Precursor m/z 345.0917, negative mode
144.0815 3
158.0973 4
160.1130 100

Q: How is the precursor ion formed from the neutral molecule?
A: [M-H]-
Q: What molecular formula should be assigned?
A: C17H18N2O4S
Q: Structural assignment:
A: CC(C)C1CN(S(=O)(=O)c2cc(C(=O)O)ccn2)c2ccccc21
Q: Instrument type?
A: Bruker timsTOF Pro 2
Q: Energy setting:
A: 40 eV
Q: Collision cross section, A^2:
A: 181.1
